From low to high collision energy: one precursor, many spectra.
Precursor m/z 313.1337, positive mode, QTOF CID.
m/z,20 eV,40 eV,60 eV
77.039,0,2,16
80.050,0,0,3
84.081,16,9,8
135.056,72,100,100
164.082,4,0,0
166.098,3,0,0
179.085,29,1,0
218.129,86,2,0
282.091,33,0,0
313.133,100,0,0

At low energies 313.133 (C13H21N4O3S+) dominates the spectrum; 135.056 (C7H7N2O+) does so at high energies.
What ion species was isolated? [M+H]+
Give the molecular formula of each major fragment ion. 282.091 C12H16N3O3S+; 218.129 C12H16N3O+; 179.085 C6H15N2O2S+; 135.056 C7H7N2O+; 84.081 C5H10N+
Give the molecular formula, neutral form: C13H20N4O3S
Deduced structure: CNS(=O)(=O)C1CCCN(C(=O)c2n[nH]c3c2CCC3)C1
Which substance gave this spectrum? 1-{1H,4H,5H,6H-cyclopenta[c]pyrazole-3-carbonyl}-N-methylpiperidine-3-sulfonamide
